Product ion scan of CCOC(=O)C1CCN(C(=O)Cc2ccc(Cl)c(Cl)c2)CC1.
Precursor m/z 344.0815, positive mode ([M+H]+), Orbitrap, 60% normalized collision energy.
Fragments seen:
56.0492 12 C3H6N+
84.0804 72 C5H10N+
91.0539 11 C7H7+
94.0647 8 C6H8N+
112.0754 82 C6H10NO+
158.1174 17 C8H16NO2+
158.9762 100 C7H5Cl2+
217.0432 9
